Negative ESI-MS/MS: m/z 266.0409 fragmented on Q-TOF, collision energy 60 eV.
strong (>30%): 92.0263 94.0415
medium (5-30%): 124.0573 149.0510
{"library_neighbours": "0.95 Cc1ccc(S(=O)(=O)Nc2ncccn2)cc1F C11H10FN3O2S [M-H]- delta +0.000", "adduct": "[M-H]-", "candidate_formulas": "C11H10FN3O2S (+1.5 ppm), C9H15FNO3PS (-4.7 ppm), C8H8F3N3O4 (+5.6 ppm), C14H9N3OS (+5.8 ppm); 33 CHNOPSFCl formulas within 10 ppm", "formula": "C11H10FN3O2S", "fragments": "94.0415 C4H4N3-", "smiles": "Cc1cc(F)cc(S(=O)(=O)Nc2ncccn2)c1"}
